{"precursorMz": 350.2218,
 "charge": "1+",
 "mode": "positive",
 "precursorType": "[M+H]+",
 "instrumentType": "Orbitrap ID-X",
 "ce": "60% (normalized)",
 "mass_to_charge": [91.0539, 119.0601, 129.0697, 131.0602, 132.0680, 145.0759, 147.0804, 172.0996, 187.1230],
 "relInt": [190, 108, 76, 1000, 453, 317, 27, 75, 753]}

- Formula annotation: C22H27N3O
- SMILES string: CC(C)CC(NC(=O)CCCc1ccccc1)c1nc2ccccc2[nH]1
